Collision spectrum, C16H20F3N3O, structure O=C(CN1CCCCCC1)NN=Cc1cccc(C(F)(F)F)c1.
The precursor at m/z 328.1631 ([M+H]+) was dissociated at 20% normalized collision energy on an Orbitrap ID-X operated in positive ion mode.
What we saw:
Strong (above 30% of base peak)	328.1638 [C16H21F3N3O+],112.1119 [C7H14N+]
Medium (5-30%)	146.0599 [C9H8NO+]
Weak (below 5%)	232.0697,233.1014,96.0442 [C5H6NO+],97.0758 [C5H9N2+]
